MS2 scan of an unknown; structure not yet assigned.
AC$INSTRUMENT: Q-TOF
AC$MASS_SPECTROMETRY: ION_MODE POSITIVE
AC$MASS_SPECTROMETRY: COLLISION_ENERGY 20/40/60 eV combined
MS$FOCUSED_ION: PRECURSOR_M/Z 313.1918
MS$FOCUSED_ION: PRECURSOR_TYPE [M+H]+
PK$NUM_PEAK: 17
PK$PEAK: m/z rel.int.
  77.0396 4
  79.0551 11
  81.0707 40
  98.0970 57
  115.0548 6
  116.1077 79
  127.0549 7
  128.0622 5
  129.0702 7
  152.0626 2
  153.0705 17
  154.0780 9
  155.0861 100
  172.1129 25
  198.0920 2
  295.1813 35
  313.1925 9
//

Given [M+H]+, one obtains M = 313.1918 - 1.0073 = 312.1845 Da.
There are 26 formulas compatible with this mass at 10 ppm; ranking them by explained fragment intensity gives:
C19H24N2O2 +2.4 ppm, 99%
C10H26FN6O2P +2.0 ppm, 91%
C9H22F2N8O2 +3.7 ppm, 91%
C11H28N4O4S +4.5 ppm, 70%
C12H21FN8O +7.3 ppm, 70%
C19H24N2O2 (+2.4 ppm, RDBE 9) gives the best fit to the product ions.
Fragment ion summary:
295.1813 C19H23N2O+, loss of water (H2O)
155.0861 C12H11+, loss of C7H14N2O2
116.1077 C6H14NO+, loss of C13H11NO
98.0970 C6H12N+, loss of C13H13NO2
81.0707 C6H9+, loss of C13H16N2O2
Note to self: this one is O=C(NCCc1cccc2ccccc12)NCC1CCCC1O, C19H24N2O2.
